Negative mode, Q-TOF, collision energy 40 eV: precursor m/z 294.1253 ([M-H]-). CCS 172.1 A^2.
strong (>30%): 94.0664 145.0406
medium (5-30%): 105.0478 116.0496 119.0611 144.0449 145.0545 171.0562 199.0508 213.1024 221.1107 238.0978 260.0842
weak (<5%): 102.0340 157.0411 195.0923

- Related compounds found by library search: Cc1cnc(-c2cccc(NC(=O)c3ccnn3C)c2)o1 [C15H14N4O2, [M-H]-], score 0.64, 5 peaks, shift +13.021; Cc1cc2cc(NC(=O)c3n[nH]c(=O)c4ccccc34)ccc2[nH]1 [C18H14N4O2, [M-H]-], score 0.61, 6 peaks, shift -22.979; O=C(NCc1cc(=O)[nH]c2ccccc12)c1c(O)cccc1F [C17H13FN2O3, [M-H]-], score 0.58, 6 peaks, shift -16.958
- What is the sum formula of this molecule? C17H17N3O2
- Precursor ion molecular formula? C17H16N3O2-
- Structure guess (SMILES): C#CCNC(=O)c1ccccc1NC(=O)c1ccc(C)n1C
